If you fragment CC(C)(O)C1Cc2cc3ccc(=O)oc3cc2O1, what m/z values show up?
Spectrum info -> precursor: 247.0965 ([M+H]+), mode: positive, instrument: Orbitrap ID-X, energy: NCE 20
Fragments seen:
247.0964(100) [C14H15O4+]  229.0858(8) [C14H13O3+]  187.0013(5)  175.0387(3) [C10H7O3+]
